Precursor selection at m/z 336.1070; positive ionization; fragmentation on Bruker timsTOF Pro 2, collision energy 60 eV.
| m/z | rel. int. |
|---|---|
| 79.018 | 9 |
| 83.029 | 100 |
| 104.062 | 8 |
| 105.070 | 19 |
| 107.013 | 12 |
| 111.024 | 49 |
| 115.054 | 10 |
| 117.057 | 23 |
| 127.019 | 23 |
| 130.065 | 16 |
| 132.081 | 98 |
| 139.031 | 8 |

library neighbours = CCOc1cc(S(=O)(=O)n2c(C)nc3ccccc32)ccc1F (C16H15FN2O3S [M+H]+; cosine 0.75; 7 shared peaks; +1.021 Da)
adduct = [M+H]+
formula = C17H18FNO3S
fragments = 132.081 C9H10N+; 130.065 C9H8N+; 117.057 C8H7N+; 115.054 C9H7+; 111.024 C6H4FO+; 105.070 C8H9+; 104.062 C8H8+; 83.029 C5H4F+
smiles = CCOc1cc(S(=O)(=O)N2CCc3ccccc3C2)ccc1F
